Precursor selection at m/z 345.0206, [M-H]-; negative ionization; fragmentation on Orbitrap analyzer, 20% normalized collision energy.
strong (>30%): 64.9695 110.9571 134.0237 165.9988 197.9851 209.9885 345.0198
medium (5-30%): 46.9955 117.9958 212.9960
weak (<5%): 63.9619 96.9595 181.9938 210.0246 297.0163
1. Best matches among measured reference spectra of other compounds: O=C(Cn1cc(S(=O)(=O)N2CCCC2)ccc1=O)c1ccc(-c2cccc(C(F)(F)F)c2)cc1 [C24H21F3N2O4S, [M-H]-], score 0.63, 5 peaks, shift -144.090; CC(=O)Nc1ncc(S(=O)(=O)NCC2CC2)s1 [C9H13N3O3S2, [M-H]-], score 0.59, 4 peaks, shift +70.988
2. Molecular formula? C12H14N2O6S2
3. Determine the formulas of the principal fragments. 209.9885 C5H8NO4S2-; 165.9988 C4H8NO2S2-; 64.9695 HO2S-
4. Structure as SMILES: CSCCC(NS(=O)(=O)c1ccc2[nH]c(=O)oc2c1)C(=O)O
